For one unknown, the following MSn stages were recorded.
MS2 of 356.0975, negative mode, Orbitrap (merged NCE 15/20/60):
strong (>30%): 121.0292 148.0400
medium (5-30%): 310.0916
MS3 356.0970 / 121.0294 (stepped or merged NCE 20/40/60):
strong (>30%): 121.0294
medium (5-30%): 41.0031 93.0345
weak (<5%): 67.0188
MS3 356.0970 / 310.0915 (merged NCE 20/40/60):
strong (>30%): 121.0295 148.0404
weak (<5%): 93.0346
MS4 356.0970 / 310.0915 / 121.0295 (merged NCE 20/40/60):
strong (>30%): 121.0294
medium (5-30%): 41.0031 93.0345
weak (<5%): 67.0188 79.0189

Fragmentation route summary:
C15H18NO9-, minus C8H13NO7 gives C7H5O2-
C15H18NO9-, minus CH2O2 gives C14H16NO7-, minus C7H11NO5 gives C7H5O2-
Question: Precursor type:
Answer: [M+HCOO]-
Question: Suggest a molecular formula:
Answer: C14H17NO7
Question: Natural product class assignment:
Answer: Amino acids and Peptides / Amino acid glycosides / Cyanogenic glycosides
Question: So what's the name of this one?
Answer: Ehretioside B
Question: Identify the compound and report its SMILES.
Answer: Oc1ccc(CC#N)c(OC2OC(CO)C(O)C(O)C2O)c1
